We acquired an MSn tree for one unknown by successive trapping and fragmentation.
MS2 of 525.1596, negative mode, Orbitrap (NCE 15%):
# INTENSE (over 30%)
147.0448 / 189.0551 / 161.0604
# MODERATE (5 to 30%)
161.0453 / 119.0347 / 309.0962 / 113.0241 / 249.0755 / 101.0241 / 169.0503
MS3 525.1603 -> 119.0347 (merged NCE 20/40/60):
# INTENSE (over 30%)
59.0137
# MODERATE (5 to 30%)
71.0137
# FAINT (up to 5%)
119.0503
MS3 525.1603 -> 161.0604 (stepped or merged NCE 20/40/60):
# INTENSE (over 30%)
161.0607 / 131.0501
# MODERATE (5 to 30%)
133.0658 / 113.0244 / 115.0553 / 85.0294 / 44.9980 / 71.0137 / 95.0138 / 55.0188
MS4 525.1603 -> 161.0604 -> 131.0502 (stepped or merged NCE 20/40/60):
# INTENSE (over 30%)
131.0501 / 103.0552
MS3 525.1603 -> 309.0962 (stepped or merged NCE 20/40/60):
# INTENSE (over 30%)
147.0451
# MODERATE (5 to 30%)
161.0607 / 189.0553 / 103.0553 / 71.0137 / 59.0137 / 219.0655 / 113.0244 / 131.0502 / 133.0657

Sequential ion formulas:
C24H29O13- -(C20H22O9)-> C4H7O4-
C24H29O13- -(C14H20O11)-> C10H9O2- -(CH2O)-> C9H7O-
C24H29O13- -(C9H12O6)-> C15H17O7-
1. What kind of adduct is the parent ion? [M+HCOO]-
2. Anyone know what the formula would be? C23H28O11
3. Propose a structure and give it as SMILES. COC(=O)C1=CC(O)C(O)C(OC2OC(COC(=O)C=Cc3ccccc3)C(O)C(O)C2O)C1
